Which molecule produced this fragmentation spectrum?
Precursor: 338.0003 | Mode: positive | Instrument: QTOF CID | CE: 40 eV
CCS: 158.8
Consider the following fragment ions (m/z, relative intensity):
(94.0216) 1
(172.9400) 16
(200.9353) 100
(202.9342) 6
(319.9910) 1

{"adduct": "[M+H]+", "formula": "C12H11BrF3NO2", "smiles": "O=C(c1cc(F)ccc1Br)N1CCC(O)(C(F)F)C1"}
